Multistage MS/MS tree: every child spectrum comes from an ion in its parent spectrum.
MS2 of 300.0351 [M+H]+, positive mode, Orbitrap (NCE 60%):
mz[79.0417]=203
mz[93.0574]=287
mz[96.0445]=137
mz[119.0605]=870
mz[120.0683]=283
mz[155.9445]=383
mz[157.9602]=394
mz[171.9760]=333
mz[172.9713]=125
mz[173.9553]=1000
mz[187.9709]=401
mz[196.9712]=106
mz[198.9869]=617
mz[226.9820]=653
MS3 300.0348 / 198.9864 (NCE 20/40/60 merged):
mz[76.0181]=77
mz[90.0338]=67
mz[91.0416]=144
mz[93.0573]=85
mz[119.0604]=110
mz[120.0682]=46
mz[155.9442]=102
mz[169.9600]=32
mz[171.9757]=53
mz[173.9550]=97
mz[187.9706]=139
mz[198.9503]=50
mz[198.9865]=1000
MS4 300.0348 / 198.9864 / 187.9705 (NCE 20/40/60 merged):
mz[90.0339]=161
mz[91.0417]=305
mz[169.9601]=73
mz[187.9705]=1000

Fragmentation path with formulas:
C11H15BrN3O2+, minus C4H7NO2 gives C7H8BrN2+
Candidate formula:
C11H14BrN3O2
Deduced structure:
CN(C)c1ncc(Br)cc1C(=O)N1CC(O)C1
